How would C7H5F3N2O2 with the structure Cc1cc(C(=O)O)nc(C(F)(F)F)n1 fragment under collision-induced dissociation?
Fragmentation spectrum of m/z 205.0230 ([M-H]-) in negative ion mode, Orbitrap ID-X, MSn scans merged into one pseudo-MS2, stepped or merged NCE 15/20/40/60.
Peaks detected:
- MINOR, <5%: 50.003 64.019 91.030 [C5H3N2-] 140.019 [C6H2F2N2-] 205.023 [C7H4F3N2O2-]
- MODERATE, 5-30%: 68.995 [CF3-] 111.025
- MAJOR, >30%: 161.033 [C6H4F3N2-]
